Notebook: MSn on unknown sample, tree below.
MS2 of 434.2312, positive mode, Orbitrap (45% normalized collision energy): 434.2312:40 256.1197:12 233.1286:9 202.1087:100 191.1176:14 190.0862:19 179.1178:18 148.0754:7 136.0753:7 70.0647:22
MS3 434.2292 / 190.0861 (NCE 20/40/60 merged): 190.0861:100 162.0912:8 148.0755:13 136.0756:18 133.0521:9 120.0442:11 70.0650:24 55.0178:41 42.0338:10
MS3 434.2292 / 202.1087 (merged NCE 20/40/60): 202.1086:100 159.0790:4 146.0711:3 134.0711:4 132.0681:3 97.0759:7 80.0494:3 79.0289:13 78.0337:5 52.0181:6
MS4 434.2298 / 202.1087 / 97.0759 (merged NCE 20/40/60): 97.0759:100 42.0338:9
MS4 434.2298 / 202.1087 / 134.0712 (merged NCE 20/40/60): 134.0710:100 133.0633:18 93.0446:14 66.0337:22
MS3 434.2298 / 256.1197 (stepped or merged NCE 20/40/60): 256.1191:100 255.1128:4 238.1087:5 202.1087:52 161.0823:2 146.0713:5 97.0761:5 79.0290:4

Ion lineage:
C23H28N7O2+, minus C12H16N6 gives C11H12NO2+
C23H28N7O2+, minus C13H16N2O2 gives C10H12N5+, minus C5H3N3 gives C5H9N2+
C23H28N7O2+, minus C13H16N2O2 gives C10H12N5+, minus C3H4N2 gives C7H8N3+
C23H28N7O2+, minus C10H14N2O gives C13H14N5O+
{"adduct": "[M+H]+", "formula": "C23H27N7O2", "smiles": "Cc1cc(C)n(-c2cc(N3CC(C(=O)N4CCN(c5ccc(O)cc5)CC4)C3)ncn2)n1"}
